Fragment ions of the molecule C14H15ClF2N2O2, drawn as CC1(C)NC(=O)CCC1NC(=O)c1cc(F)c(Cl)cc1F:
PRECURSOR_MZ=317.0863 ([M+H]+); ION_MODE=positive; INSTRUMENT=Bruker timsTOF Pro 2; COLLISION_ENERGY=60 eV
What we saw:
high (30-100%) | 174.9762 [C7H2ClF2O+], 146.9812 [C6H2ClF2+]
mid (5-30%) | 174.9876, 112.0127 [C6H2F2+], 96.9844, 84.0813 [C5H10N+]
